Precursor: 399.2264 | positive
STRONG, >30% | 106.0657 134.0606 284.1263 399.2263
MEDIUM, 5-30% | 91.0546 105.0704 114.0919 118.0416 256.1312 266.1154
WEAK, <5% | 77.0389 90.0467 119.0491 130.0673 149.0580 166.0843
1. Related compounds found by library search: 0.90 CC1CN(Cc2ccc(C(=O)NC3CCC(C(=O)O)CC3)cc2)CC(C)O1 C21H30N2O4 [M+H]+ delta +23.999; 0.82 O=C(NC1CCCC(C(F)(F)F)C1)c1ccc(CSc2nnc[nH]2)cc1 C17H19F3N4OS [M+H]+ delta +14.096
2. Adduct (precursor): [M+H]+
3. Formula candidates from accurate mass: C21H29F3N2O2 (+2.5 ppm), C14H26F4N8O (+6.4 ppm), C17H25F3N8 (+9.3 ppm); 71 CHNOPSFCl formulas within 10 ppm
4. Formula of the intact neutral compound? C21H29F3N2O2
5. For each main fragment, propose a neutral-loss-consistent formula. 284.1263 C15H17F3NO+, 256.1312 C14H17F3N+, 134.0606 C8H8NO+, 106.0657 C7H8N+, 91.0546 C7H7+
6. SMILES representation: CC1CN(Cc2ccc(C(=O)NC3CCCCC3C(F)(F)F)cc2)CC(C)O1
7. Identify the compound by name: 4-[(2,6-dimethylmorpholin-4-yl)methyl]-N-[2-(trifluoromethyl)cyclohexyl]benzamide
8. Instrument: Bruker timsTOF Pro 2
9. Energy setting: 20/40/60 eV combined
10. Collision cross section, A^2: 205.8
